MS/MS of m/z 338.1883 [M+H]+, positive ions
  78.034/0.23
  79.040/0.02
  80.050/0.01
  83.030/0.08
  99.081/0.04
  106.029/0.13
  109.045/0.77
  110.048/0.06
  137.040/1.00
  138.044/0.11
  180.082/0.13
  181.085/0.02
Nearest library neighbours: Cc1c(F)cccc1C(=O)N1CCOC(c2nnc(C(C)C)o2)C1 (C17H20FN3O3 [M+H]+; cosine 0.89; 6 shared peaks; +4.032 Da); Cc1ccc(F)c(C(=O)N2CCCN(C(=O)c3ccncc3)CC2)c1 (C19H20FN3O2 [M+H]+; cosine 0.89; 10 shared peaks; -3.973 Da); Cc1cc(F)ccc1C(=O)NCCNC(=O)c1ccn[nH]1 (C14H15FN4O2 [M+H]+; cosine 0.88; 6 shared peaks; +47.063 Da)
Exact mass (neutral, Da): 337.1802
Which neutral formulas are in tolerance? C17H24FN3O3 (+2.5 ppm), C13H23N9S (+3.9 ppm), C17H27ClF3N (+7.7 ppm); 31 CHNOPSFCl formulas within 10 ppm
Assigned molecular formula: C17H24FN3O3
Which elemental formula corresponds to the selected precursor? C17H25FN3O3+
Characteristic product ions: 109.045 = fluorobenzyl
Deduced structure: C(CNC(=O)c1ccc(C)c(F)c1)NC(=O)NC(C)C1CCCO1
Instrument: Bruker timsTOF Pro 2
Energy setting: 60 eV
CCS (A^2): 183.9
